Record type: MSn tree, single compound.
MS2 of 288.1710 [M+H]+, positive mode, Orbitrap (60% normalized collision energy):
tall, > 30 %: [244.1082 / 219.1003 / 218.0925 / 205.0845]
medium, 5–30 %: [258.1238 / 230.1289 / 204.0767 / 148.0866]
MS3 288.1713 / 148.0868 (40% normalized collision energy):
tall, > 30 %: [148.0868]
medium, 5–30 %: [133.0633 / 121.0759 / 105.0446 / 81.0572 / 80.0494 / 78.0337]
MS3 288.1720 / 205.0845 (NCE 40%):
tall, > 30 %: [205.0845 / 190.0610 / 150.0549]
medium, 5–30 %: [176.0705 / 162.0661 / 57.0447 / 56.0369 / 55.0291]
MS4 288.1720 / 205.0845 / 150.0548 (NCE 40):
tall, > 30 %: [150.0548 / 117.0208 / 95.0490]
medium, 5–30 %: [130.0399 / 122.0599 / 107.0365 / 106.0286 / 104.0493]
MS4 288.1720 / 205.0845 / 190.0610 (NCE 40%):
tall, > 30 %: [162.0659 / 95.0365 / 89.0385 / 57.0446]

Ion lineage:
C16H22N3O2+, minus C8H12O2 gives C8H10N3+
C16H22N3O2+, minus C6H11 gives C10H11N3O2+, minus CH3 gives C9H8N3O2+
Formula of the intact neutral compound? C16H21N3O2. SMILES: n12c(nnc1-c1ccc(OC)cc1OC)CCCCCC2.
